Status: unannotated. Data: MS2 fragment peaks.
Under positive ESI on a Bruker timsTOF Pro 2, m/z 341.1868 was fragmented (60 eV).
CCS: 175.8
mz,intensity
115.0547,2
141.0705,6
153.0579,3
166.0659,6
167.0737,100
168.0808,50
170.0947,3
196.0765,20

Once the [M+H]+ adduct is accounted for, M = 341.1868 - 1.0073 = 340.1795 Da.
Filtering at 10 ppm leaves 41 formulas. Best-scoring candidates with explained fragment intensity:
C20H24N2O3 +2.4 ppm, 73%
C18H21FN6 -4.8 ppm, 62%
C13H21FN8O2 +7.0 ppm, 59%
C20H24N2O3 was retained as the molecular formula: +2.4 ppm, RDBE 10, best fragment agreement.
Product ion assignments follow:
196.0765 C13H10NO+, loss of C7H15NO2
168.0808 C12H10N+, loss of C8H15NO3
167.0737 C12H9N+, loss of C8H16NO3
166.0659 C12H8N+, loss of C8H17NO3
Proposed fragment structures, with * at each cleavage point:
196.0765 *C(=O)c1cccc(-c2ccccn2)c1C
168.0808 *c1cccc(-c2ccccn2)c1C
167.0737 *c1cccc(-c2ccccn2)c1C
166.0659 *c1cccc(-c2ccccn2)c1C
We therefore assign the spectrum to Cc1c(C(=O)NC(C)COC2CCOC2)cccc1-c1ccccn1, a compound of formula C20H24N2O3.
Note: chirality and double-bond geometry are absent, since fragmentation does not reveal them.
